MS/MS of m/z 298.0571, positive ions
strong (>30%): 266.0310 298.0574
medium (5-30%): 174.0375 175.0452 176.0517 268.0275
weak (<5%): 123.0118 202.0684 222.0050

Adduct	[M+H]+
Formula	C13H15NO3S2
Smiles	COCCS(=O)(=O)c1nc(-c2ccc(C)cc2)cs1
Instrument	Bruker timsTOF Pro 2
Collision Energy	20 eV
Ccs	162.9
